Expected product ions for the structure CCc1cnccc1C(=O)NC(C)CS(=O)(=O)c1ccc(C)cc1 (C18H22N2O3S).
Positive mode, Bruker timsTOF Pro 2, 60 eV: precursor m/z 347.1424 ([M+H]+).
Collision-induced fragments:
- (77.0388;4) [C6H5+]
- (78.0344;3) [C5H4N+]
- (79.0421;5) [C5H5N+]
- (92.0498;8) [C6H6N+]
- (93.0578;43) [C6H7N+]
- (106.0657;36) [C7H8N+]
- (108.0810;8) [C7H10N+]
- (118.0656;19) [C8H8N+]
- (120.0447;7) [C7H6NO+]
- (120.0813;100)
- (121.0763;5) [C7H9N2+]
- (122.0961;7)
- (132.0812;8)
- (133.0765;7) [C8H9N2+]
- (134.0604;11) [C8H8NO+]
- (134.0970;57)
- (135.0557;9) [C7H7N2O+]
- (148.1126;6)
- (149.1079;7) [C9H13N2+]
- (177.1029;4) [C10H13N2O+]
